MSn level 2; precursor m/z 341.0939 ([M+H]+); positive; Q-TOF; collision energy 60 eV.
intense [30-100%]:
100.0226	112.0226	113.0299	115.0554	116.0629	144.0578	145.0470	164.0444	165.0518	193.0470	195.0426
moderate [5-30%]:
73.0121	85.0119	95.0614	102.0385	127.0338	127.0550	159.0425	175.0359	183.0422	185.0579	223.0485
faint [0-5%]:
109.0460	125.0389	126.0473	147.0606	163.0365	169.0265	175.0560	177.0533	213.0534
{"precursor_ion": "C16H16F3N2OS+", "formula": "C16H15F3N2OS", "groups": "amide, benzene ring, thiazole, trifluoromethyl", "smiles": "Cc1ncsc1CNC(=O)C1CC1c1cccc(C(F)(F)F)c1"}
